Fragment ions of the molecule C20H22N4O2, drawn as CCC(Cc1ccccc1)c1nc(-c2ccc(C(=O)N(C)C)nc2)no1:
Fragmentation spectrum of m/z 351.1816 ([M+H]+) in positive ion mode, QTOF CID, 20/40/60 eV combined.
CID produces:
91.055 (49), 133.102 (4), 278.130 (52), 296.141 (14), 306.125 (5), 351.182 (100)
CCS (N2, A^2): 192.3
